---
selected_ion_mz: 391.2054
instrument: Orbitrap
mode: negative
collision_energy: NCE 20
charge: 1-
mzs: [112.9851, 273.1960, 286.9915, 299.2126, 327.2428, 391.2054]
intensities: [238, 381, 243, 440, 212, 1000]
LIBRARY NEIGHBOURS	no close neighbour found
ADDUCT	[M-H]-
NEUTRAL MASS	392.2134
CANDIDATE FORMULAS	C18H30F2N2O5 (+1.0 ppm), C21H32N2O3S (-1.8 ppm), C14H29FN8O2S (+2.2 ppm), C13H31ClF2N6O3 (+3.2 ppm); 32 CHNOPSFCl formulas within 5 ppm
FORMULA	C21H32N2O3S
FRAGMENTS	327.2428 C21H31N2O-, 299.2126 C19H27N2O-, 273.1960 C17H25N2O-
NEUTRAL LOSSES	O2S (sulfur dioxide) to 327.2428
SMILES	CC(C)(C)c1ccc(C2(NC(=O)CN3CCS(=O)(=O)CC3)CCCC2)cc1
